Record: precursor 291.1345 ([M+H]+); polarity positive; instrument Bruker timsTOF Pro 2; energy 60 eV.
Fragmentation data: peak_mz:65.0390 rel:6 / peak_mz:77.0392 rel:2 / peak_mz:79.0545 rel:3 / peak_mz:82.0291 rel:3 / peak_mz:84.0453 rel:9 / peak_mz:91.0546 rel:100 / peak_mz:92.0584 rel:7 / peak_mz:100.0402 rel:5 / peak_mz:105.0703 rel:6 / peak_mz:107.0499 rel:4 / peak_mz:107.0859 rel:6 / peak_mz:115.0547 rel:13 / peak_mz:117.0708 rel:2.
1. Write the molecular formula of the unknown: C15H18N2O4
2. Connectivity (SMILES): C1N(C(=O)C(C)Oc2ccc(C)cc2)CC12CNC(=O)O2
